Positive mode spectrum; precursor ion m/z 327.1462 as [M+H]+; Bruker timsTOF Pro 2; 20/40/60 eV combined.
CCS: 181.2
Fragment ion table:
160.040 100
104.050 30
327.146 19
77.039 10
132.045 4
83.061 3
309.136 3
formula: C17H18N4O3
groups: amide; alcohol; benzene ring; pyrazole
smiles: Cc1cnn(C2C(O)CC2NC(=O)c2ccc3nc(C)oc3c2)c1
